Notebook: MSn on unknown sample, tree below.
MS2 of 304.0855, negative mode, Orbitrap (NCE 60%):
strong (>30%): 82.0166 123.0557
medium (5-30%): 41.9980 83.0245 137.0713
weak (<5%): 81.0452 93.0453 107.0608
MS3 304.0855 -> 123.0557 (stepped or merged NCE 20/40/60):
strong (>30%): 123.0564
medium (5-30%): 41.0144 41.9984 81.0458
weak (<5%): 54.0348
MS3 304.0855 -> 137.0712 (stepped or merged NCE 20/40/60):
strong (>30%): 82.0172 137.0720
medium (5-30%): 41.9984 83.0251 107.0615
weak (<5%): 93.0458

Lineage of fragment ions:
C15H15ClN3O2- -(C9H8ClNO)-> C6H7N2O-
C15H15ClN3O2- -(C8H6ClNO)-> C7H9N2O-
1. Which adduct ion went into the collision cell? [M-H]-
2. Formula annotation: C15H16ClN3O2
3. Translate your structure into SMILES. Cc1ccc(NC(=O)Cn2cnc(C)c(C)c2=O)cc1Cl
